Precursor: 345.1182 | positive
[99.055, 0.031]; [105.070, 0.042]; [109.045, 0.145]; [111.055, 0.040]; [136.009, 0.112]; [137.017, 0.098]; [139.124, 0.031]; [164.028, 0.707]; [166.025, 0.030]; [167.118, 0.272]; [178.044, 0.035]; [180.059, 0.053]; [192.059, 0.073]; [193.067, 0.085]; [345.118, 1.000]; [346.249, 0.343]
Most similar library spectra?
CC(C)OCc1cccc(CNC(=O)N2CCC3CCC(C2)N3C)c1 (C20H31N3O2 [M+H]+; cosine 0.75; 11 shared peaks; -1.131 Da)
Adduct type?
[M+H]+
Formulas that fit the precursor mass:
C17H17FN4OS (+0.6 ppm), C19H21ClN2S (-1.4 ppm), C11H20Cl2F2N6 (+4.3 ppm), C17H20N4S2 (-5.9 ppm), C14H27ClFO2PS (-9.5 ppm); 81 CHNOPSFCl formulas within 10 ppm
Molecular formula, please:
C17H17FN4OS
Write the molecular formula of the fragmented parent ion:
C17H18FN4OS+
Annotated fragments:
164.028 C7H6N3S+, 136.009 C6H4N2S+, 109.045 C7H6F+
Which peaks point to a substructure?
109.045 = fluorobenzyl
Total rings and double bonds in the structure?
11
Does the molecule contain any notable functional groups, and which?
amide; benzene ring; thiophene; pyrimidine; aryl fluoride
Candidate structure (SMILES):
CCN(CC(=O)NCc1ccc(F)cc1)c1ncnc2ccsc12
Instrument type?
Bruker timsTOF Pro 2
Energy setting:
stepped 20/40/60 eV
Collision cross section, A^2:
177.5
